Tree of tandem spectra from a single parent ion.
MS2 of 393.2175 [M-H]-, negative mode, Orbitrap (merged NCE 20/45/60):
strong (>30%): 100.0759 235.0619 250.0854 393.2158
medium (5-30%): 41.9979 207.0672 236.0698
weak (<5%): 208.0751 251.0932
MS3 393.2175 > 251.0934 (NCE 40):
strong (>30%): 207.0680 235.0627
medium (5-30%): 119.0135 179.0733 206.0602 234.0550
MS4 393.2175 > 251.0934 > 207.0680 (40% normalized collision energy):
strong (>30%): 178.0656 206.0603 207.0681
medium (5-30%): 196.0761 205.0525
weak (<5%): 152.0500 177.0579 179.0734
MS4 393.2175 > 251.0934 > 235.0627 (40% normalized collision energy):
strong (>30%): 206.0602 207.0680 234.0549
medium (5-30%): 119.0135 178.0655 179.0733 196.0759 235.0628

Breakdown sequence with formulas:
C24H29N2O3- -(C8H16NO)-> C16H13NO2- -(C2H4O)-> C14H9NO-
C24H29N2O3- -(C8H16NO)-> C16H13NO2- -(CH4)-> C15H9NO2-
formula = C24H30N2O3
smiles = c1cc(OCC)c(OC)cc1C(CNC(=O)CC(C)C)c1c[nH]c2ccccc12
